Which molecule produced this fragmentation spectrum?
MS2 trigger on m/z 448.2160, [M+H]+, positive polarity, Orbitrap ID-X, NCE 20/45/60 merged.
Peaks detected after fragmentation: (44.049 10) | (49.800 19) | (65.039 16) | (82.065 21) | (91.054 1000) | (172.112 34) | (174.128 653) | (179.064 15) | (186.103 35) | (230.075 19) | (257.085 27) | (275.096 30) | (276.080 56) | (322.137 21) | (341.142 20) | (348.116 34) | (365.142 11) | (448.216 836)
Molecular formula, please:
C25H29N5OS
Structure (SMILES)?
O=C(NC1CCN(Cc2ccccc2)CC1)c1csc(-c2ccc(N3CCCC3)nc2)n1
So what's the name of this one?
N-(1-BENZYLPIPERIDIN-4-YL)-2-[6-(PYRROLIDIN-1-YL)PYRIDIN-3-YL]-1,3-THIAZOLE-4-CARBOXAMIDE
